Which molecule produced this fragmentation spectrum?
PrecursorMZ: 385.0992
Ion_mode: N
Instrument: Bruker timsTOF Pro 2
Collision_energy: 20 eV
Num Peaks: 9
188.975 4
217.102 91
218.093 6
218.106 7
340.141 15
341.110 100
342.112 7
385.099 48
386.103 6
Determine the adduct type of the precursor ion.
[M-H]-
Best-matching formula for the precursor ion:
C17H22ClN2O4S-
For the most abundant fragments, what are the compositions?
341.110 C16H22ClN2O2S-
Can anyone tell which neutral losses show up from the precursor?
CO2 (carbon dioxide) to 341.110
Neutral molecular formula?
C17H23ClN2O4S
What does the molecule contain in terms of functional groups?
carboxylic acid; tertiary amine; sulfonamide; benzene ring; piperidine; pyrrolidine; aryl chloride
Resolved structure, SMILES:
Cc1c(C(=O)O)cc(Cl)cc1S(=O)(=O)N1CCC2(CCCN(C)C2)C1
